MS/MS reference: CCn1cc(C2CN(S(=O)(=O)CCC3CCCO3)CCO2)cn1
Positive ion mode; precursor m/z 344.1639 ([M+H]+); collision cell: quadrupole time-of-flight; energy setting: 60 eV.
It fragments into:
79.0549;229,80.0504;179,81.0454;157,81.0706;247,93.0456;174,95.0612;269,97.0402;271,97.0656;159,97.0772;193,107.0610;283
109.0766;179,119.0604;112,120.0562;282,121.0637;200,121.0766;259,122.0722;304,123.0924;536,125.0717;807,133.0765;149,150.1031;1000
